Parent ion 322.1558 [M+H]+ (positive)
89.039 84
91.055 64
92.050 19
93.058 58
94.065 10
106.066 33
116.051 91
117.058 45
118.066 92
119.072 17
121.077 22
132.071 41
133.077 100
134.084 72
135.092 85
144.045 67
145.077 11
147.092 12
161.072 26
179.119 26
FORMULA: C19H19N3O2
FRAGMENTS: 144.045 C9H6NO+; 135.092 C8H11N2+; 134.084 C8H10N2+; 133.077 C8H9N2+; 118.066 C8H8N+; 116.051 C8H6N+; 93.058 C6H7N+; 89.039 C7H5+
GROUPS: amide, aniline nitrogen, benzene ring, indole, morpholine
SMILES: c1ccc2cc(C(=O)Nc3cccc(N4CCOCC4)c3)[nH]c2c1
NAME: N-[3-(morpholin-4-yl)phenyl]-1H-indole-2-carboxamide
INSTRUMENT: Bruker timsTOF Pro 2
COLLISION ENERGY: 60 eV
CCS: 186.7
